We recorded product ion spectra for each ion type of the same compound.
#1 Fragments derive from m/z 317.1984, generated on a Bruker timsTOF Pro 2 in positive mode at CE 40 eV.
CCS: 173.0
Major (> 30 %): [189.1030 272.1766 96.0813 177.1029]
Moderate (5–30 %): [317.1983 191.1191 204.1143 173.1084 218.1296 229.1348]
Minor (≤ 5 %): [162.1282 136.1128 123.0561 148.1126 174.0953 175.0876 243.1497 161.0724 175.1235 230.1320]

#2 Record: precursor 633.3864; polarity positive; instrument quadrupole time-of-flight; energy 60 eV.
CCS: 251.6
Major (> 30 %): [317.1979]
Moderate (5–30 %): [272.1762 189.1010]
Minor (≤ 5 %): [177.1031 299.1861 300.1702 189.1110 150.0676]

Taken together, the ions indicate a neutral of 316.1911 from 317.1984 as [M+H]+, 316.1896 from 633.3864 as [2M+H]+.
1. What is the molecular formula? C17H24N4O2
2. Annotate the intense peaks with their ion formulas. from the [2M+H]+ precursor, 317.1979 C17H25N4O2+, 272.1762 C16H22N3O+, 189.1010 C11H13N2O+
3. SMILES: NC(=O)c1cc(N2CCC(CN3CCCCC3=O)CC2)ccn1
